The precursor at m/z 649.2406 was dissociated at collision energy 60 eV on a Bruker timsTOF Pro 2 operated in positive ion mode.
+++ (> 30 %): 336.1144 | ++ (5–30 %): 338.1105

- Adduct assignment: [2M+Na]+
- Give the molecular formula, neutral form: C17H19N3OS
